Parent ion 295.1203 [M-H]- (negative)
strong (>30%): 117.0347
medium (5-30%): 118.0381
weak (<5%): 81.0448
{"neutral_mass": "296.1273", "formula": "C16H16N4O2", "name": "N-[(4-cyclopropyl-5-methyl-4H-1,2,4-triazol-3-yl)methyl]-1-benzofuran-3-carboxamide", "smiles": "c1ccc2c(C(=O)NCc3nnc(C)n3C3CC3)coc2c1", "instrument": "Bruker timsTOF Pro 2", "collision_energy": "60 eV", "ccs": "171.8"}
